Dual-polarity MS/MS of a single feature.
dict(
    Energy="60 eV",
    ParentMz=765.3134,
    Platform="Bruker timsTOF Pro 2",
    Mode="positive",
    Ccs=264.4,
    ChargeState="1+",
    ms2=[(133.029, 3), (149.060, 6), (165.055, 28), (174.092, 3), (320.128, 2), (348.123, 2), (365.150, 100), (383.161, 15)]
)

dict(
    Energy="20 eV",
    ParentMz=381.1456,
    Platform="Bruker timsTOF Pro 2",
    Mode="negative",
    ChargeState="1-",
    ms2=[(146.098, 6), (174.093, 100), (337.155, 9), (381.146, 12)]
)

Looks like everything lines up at 382.1531 from 765.3134 as [2M+H]+, 382.1529 from 381.1456 as [M-H]- neutral.
1. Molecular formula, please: C21H22N2O5
2. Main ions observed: from the [M-H]- precursor, 337.155 C20H21N2O3-, 174.093 C11H12NO-, 146.098 C10H12N-
3. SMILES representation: COc1ccc(CNC(=O)C2CCN(c3ccc(C)cc3)C2=O)cc1C(=O)O
4. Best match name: 2-methoxy-5-({[1-(4-methylphenyl)-2-oxopyrrolidin-3-yl]formamido}methyl)benzoic acid
